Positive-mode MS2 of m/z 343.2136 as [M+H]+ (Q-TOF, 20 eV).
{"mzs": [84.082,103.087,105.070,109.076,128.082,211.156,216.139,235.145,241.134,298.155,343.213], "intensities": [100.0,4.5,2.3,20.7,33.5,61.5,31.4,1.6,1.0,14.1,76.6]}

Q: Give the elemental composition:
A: C19H26N4O2
Q: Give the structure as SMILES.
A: Cc1ccccc1CC(=O)N1CCCCC1c1nnc(CN(C)C)o1
